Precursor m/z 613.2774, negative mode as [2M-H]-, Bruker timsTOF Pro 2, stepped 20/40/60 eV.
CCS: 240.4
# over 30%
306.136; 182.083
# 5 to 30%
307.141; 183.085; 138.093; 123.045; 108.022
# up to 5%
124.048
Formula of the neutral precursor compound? C16H21NO5. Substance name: 1-[3-(2-methoxyphenoxy)propanoyl]piperidine-3-carboxylic acid. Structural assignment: COc1ccccc1OCCC(=O)N1CCCC(C(=O)O)C1.
